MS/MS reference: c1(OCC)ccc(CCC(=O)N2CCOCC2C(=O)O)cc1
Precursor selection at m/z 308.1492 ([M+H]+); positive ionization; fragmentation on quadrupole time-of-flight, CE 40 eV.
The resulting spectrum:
[(107.0494, 100) "C7H7O+"; (86.0601, 54) "C4H8NO+"; (135.0806, 48) "C9H11O+"; (132.0658, 19) "C5H10NO3+"; (184.0760, 9) "C12H10NO+"; (77.0386, 4) "C6H5+"; (121.0647, 3) "C8H9O+"]
Ion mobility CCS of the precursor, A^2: 174.1
